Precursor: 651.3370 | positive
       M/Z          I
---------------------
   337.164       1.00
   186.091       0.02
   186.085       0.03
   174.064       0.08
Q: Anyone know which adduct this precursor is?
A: [2M+Na]+
Q: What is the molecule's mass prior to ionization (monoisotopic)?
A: 314.1743
Q: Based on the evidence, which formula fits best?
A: C17H22N4O2
Q: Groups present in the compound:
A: urea; benzene ring; pyrazole
Q: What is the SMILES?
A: CC1CN(C(=O)Nc2ccn(C(C)C)n2)Cc2ccccc2O1
Q: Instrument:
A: Bruker timsTOF Pro 2
Q: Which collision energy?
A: 60 eV
Q: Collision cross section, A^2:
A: 249.8
